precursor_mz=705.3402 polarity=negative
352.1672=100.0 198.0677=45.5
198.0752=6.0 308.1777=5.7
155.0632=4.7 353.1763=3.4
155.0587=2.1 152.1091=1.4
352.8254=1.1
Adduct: [2M-H]-
Neutral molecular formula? C20H23N3O3
Which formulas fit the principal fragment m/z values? 352.1672 C20H22N3O3-, 308.1777 C19H22N3O-, 198.0677 C11H8N3O-
Can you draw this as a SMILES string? O=C(NC1CCCCCCC1C(=O)O)c1ccc(-c2ccccn2)nc1
Instrument: Bruker timsTOF Pro 2
Energy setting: 60 eV
Collision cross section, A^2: 271.4
